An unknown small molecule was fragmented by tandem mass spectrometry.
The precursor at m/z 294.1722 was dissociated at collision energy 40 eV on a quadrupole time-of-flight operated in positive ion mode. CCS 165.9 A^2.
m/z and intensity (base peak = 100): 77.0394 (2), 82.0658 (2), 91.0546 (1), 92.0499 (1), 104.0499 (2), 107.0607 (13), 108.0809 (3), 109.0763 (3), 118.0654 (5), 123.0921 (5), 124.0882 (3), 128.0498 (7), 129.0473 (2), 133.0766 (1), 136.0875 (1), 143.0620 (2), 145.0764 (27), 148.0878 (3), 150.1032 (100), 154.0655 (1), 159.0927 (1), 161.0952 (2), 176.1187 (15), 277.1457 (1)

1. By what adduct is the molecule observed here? [M+H]+
2. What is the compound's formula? C17H19N5
3. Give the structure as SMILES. Cc1cc(C)nc(N2CCN(c3ccccc3C#N)CC2)n1
